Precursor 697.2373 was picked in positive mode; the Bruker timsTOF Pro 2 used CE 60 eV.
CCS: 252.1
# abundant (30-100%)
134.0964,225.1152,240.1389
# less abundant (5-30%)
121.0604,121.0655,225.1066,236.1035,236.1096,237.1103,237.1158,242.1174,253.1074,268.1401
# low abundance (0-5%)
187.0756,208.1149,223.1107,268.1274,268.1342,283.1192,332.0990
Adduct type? [2M+H]+
Neutral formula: C17H20N2O4S
SMILES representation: COc1ccccc1CC(=O)Nc1cc(S(N)(=O)=O)cc(C)c1C
